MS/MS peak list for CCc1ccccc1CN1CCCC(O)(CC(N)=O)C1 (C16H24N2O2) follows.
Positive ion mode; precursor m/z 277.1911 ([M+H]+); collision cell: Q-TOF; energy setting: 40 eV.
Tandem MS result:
over 30%:
119.0864
5 to 30%:
91.0553, 103.0552, 117.0707
up to 5%:
93.0710, 104.0628, 115.0554
Collision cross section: 164.9
